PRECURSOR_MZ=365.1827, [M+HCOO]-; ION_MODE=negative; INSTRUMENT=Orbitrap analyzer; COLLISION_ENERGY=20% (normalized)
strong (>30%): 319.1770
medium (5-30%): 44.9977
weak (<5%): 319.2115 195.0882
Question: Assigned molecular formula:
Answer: C16H24N4O3
Question: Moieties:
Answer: ester; amide; methoxy; pyrimidine
Question: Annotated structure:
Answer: N(CCNC(=O)CC1CCCCC1)c1ccnc(C(=O)OC)n1
